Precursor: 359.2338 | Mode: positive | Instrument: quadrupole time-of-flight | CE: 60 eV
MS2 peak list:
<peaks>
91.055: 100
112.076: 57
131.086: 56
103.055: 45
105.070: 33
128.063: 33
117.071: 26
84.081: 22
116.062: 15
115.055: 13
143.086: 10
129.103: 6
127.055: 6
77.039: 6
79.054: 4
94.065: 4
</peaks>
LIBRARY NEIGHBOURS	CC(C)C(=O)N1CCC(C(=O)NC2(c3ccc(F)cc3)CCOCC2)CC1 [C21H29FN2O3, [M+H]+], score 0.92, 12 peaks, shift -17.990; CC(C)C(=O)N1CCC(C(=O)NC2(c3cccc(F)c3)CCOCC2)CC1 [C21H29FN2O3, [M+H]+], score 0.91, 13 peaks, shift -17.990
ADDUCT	[M+H]+
NEUTRAL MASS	358.2256
CANDIDATE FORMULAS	C14H30N8OS (+0.5 ppm), C21H30N2O3 (+2.5 ppm), C19H27FN6 (-4.5 ppm), C18H34N2O3S (-7.0 ppm), C21H33ClF2 (+7.4 ppm); 29 CHNOPSFCl formulas within 10 ppm
FORMULA	C21H30N2O3
DIAGNOSTIC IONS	84.081 = tetrahydropyridinium (piperidine type)
NAME	1-(2-methylpropanoyl)-N-(4-phenyloxan-4-yl)piperidine-4-carboxamide
SMILES	O1CCC(NC(=O)C2CCN(C(=O)C(C)C)CC2)(c2ccccc2)CC1
